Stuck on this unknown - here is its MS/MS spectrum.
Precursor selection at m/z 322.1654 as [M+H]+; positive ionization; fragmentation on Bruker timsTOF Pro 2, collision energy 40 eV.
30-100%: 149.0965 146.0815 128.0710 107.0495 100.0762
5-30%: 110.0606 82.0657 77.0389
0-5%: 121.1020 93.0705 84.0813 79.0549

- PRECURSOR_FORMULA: C17H24NO5+
- Write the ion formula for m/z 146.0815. C6H12NO3+
- Which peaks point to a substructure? 84.0813 = tetrahydropyridinium (piperidine type); 77.0389 = phenyl
- Which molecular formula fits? C17H23NO5
- RDBE: 7
- SMILES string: CC(C)Oc1cccc(CC(=O)N2CCCC(O)(C(=O)O)C2)c1
